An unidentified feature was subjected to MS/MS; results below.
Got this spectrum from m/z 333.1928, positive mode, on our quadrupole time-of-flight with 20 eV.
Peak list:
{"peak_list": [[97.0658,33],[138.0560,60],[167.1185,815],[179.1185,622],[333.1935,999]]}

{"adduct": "[M+H]+", "formula": "C17H24N4O3", "smiles": "CC(C)c1nocc1C(=O)NCC1CCCOC1c1ccnn1C"}
